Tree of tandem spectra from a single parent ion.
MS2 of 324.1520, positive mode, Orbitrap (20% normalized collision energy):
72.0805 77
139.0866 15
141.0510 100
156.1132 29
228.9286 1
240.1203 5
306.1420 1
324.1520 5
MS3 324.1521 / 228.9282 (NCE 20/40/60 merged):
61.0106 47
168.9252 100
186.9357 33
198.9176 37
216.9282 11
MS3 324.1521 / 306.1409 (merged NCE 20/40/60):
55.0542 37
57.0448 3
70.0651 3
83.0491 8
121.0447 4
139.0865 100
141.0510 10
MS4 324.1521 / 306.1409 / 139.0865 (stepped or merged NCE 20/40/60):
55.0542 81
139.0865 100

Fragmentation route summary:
C16H20F2N3O2+, minus H2O gives C16H18F2N3O+, minus C9H7F2N gives C7H11N2O+
Q: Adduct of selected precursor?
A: [M+H]+
Q: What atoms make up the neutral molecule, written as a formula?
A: C16H19F2N3O2
Q: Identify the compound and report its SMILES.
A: Cc1noc(C(NC(=O)C(C)c2c(F)cccc2F)C(C)C)n1
